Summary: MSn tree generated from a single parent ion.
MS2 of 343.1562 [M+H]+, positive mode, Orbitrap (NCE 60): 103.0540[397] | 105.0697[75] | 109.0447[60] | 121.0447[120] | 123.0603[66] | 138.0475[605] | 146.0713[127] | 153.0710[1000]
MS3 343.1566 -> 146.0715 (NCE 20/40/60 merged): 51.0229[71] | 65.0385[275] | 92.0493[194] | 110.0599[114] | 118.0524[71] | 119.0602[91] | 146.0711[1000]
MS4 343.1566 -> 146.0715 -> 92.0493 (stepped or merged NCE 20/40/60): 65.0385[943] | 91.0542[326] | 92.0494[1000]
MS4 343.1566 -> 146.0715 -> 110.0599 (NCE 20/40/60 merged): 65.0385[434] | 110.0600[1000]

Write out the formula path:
C18H20FN4O2+ -(C10H12FNO2)-> C8H8N3+ -(C2H2N2)-> C6H6N+
1. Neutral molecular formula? C18H19FN4O2
2. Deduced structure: C(C(=O)NC(C)c1ccc(OC)c(F)c1)n1nc(C)c2cccnc21
